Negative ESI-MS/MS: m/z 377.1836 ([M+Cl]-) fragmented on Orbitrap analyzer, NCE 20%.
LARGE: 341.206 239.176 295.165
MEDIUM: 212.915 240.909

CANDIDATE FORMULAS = C12H31ClN6O3 (-1.2 ppm), C17H30N2O5 (-3.7 ppm), C13H26F4N6 (-3.8 ppm), C11H28F2N8S (+4.8 ppm), C23H28F2 (-5.0 ppm); 16 CHNOPSFCl formulas within 5 ppm
FORMULA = C17H30N2O5
SMILES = CCOC(=O)C1OC1C(=O)NC(CC(C)C)C(=O)NCCC(C)C
NAME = Aloxistatin
